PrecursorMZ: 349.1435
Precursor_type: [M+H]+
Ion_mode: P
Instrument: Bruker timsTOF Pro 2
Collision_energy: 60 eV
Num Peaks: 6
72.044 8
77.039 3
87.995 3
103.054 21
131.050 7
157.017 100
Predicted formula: C17H21ClN4O2. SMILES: Cc1c(Cl)c(C(=O)NC(CC(=O)N(C)C)c2ccccc2)nn1C. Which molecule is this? 3-[(4-chloro-1,5-dimethyl-1H-pyrazol-3-yl)formamido]-N,N-dimethyl-3-phenylpropanamide.
